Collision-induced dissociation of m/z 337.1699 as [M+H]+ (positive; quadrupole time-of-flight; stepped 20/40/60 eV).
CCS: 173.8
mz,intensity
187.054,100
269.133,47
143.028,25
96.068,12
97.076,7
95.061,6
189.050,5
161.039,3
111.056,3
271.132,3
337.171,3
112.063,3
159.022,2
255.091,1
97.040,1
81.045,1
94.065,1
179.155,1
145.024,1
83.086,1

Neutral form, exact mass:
336.1620
Molecular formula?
C16H24N4O2S
Report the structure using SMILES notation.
C1CCC(n2c(S(=O)(=O)CCn3cccn3)nc(C)c2C)CC1
